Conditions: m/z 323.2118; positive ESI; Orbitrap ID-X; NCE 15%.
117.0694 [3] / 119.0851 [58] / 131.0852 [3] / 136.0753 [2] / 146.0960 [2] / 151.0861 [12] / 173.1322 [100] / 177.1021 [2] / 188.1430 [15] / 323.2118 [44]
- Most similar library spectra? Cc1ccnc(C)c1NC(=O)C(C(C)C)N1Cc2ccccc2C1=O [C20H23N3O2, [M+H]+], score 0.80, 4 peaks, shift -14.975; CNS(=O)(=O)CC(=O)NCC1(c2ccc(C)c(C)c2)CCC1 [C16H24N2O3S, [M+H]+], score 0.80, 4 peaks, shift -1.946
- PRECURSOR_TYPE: [M+H]+
- Which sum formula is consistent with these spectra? C21H26N2O
- Parent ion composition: C21H27N2O+
- Which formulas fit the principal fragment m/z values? 188.1430 C13H18N+; 173.1322 C13H17+; 119.0851 C9H11+
- What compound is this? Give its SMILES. CCc1ccc(CC(C)(C)C=NNC(=O)Cc2ccccc2)cc1
